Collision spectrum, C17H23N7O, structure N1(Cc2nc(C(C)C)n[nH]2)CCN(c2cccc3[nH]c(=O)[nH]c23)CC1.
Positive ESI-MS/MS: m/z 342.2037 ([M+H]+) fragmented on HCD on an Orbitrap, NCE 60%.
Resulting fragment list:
70.065:100[C4H8N+] 216.101:34[C11H12N4O+] 172.051:15[C9H6N3O+] 58.065:14[C3H8N+] 188.082:14[C10H10N3O+] 42.034:11[C2H4N+] 160.051:10[C8H6N3O+] 132.056:8[C7H6N3+] 174.066:6[C9H8N3O+] 173.059:6[C9H7N3O+] 231.124:4[C12H15N4O+] 171.055:4[C10H7N2O+]
